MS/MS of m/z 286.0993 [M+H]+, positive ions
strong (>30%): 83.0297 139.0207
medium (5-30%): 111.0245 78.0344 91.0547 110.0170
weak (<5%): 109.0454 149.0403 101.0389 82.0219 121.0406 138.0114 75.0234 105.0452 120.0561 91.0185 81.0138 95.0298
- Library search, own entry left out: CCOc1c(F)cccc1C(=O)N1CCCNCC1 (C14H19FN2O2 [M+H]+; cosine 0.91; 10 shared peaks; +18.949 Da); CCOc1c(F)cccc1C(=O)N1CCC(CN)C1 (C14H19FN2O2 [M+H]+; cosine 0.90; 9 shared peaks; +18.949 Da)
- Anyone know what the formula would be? C15H12FN3O2
- Which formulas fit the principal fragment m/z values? 111.0245 C6H4FO+, 109.0454 C7H6F+, 91.0547 C7H7+, 83.0297 C5H4F+
- Which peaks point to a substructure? 109.0454 = fluorobenzyl
- Best-matching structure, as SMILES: CCOc1c(F)cccc1-c1nc(-c2ccccn2)no1
- What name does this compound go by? 2-[5-(2-ethoxy-3-fluorophenyl)-1,2,4-oxadiazol-3-yl]pyridine
- Instrument: Bruker timsTOF Pro 2
- Energy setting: 60 eV
